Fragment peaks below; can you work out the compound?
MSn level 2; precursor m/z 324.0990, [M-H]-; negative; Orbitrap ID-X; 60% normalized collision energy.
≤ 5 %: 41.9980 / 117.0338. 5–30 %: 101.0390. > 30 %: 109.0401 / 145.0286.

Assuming [M-H]-, subtracting the adduct gives 324.0990 + 1.0073 = 325.1063 Da for the neutral.
There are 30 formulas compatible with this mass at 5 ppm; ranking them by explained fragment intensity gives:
C17H15N3O4 +0.1 ppm, 100%
C10H15N9O2S -2.0 ppm, 100%
C12H16ClN7O2 +2.7 ppm, 100%
C11H16N7O3P +3.2 ppm, 100%
Tied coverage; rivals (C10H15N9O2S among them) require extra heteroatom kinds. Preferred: C17H15N3O4, +0.1 ppm, RDBE 12.
Assigned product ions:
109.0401 C5H5N2O-, loss of C12H9NO3
101.0390 C8H5-, loss of C9H9N3O4
41.9980 CNO-, loss of C16H14N2O3; cyanate
The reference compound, Cc1ccc(=O)n(CCNC(=O)c2cc(=O)c3ccccc3o2)n1, has the formula C17H15N3O4.
